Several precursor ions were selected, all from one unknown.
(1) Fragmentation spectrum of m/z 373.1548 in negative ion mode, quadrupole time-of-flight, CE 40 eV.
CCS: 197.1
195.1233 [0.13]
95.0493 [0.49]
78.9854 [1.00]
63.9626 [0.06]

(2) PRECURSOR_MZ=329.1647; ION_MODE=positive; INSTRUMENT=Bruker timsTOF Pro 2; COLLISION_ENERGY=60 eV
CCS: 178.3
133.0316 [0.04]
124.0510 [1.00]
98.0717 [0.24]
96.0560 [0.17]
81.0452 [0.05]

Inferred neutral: 328.1566 from 373.1548 as [M+HCOO]-; 328.1574 from 329.1647 as [M+H]+
formula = C14H24N4O3S
fragments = from the [M+HCOO]- precursor, 95.0493 C6H7O-, 78.9854 CH3O2S-, 63.9626 O2S-
smiles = CCC(C)n1nc(NC(=O)NC2(C)CCS(=O)(=O)C2)cc1C
